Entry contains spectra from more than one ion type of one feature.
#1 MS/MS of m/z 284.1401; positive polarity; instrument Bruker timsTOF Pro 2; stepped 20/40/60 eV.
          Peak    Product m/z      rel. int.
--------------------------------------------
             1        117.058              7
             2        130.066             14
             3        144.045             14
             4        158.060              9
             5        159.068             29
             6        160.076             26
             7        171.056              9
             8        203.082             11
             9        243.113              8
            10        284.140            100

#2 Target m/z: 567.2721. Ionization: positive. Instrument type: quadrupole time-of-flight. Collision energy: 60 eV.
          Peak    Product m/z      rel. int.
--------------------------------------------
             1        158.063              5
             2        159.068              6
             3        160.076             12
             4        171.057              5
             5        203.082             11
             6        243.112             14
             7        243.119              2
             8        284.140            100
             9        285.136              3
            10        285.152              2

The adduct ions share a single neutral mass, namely 283.1328 from 284.1401 as [M+H]+; 283.1324 from 567.2721 as [2M+H]+.
Neutral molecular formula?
C16H17N3O2
Annotated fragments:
from the [2M+H]+ precursor, 284.140 C16H18N3O2+; 243.112 C14H15N2O2+; 203.082 C11H11N2O2+; 171.057 C10H7N2O+; 160.076 C10H10NO+
Annotated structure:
CCC(CC#N)NC(=O)c1cc(=O)c2ccccc2n1C
